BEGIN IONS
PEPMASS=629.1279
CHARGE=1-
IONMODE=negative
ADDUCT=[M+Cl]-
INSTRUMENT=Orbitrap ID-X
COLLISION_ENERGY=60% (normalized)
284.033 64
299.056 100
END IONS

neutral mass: 594.1585
formula: C27H30O15
np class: Shikimates and Phenylpropanoids / Flavonoids / Flavones
groups: phenol; alcohol; methoxy; glycoside; benzene ring
name: 3'-Methoxyapiin
smiles: COc1cc(-c2cc(=O)c3c(O)cc(OC4OC(CO)C(O)C(O)C4OC4OCC(O)(CO)C4O)cc3o2)ccc1O
reported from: Apium graveolens
